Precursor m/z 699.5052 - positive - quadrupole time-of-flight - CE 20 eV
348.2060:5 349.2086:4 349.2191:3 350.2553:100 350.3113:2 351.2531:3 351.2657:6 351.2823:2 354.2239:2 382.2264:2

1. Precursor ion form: [2M+H]+
2. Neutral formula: C18H31N5O2
3. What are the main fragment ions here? 350.2553 C18H32N5O2+
